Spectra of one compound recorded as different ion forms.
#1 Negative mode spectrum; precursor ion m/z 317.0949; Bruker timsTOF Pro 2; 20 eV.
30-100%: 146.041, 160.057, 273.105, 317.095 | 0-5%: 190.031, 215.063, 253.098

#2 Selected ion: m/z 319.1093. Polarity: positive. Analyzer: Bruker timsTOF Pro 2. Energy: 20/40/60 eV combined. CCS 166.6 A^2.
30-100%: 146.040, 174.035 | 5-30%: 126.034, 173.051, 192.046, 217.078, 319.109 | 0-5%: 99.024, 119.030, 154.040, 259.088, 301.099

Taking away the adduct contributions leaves 318.1022 from 317.0949 as [M-H]-; 318.1020 from 319.1093 as [M+H]+.
FORMULA	C16H15FN2O4
FRAGMENTS	from the [M-H]- precursor, 273.105 C15H14FN2O2-, 215.063 C12H8FN2O-, 146.041 C9H5FN-
SMILES	O=C(O)CC1COCCN1C(=O)c1cc(F)cc2cccnc12
